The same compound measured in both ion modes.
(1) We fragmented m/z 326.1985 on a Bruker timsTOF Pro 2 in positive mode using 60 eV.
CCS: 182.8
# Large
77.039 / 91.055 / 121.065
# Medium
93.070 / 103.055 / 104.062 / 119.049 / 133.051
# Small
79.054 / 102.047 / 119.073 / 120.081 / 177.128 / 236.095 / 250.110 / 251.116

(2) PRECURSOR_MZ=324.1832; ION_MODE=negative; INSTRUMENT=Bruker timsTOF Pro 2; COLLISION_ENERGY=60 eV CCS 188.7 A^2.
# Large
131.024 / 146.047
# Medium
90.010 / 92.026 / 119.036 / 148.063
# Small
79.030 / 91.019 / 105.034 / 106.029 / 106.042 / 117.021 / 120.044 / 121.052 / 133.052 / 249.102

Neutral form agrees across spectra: 325.1912 from 326.1985 as [M+H]+; 325.1905 from 324.1832 as [M-H]-.
{"formula": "C18H23N5O", "fragments": "from the [M+H]+ precursor, 121.065 C8H9O+, 104.062 C8H8+, 103.055 C8H7+, 91.055 C7H7+, 77.039 C6H5+", "smiles": "Cn1ncc2c(NCc3cccc(COC(C)(C)C)c3)ncnc21"}
